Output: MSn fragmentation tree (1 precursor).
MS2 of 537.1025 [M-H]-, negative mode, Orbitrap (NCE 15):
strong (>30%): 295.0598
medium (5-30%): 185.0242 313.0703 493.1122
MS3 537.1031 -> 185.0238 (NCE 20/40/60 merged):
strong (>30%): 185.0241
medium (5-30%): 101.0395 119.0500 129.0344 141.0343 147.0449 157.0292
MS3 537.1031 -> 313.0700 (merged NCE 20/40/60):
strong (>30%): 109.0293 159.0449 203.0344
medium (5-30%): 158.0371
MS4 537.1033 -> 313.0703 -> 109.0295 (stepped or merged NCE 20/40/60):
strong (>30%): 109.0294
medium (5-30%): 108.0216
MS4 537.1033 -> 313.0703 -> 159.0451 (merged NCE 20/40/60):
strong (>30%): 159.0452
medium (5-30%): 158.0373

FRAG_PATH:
C27H21O12- -(C16H16O9)-> C11H5O3-
C27H21O12- -(C10H8O6)-> C17H13O6- -(C11H8O4)-> C6H5O2-
C27H21O12- -(C10H8O6)-> C17H13O6- -(C7H6O4)-> C10H7O2-
{"formula": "C27H22O12", "np_class": "Shikimates and Phenylpropanoids > Lignans > Neolignans", "name": "Lithospermic acid", "smiles": "O=C(C=Cc1ccc(O)c2c1C(C(=O)O)C(c1ccc(O)c(O)c1)O2)OC(Cc1ccc(O)c(O)c1)C(=O)O", "main_family": "Lamiaceae"}
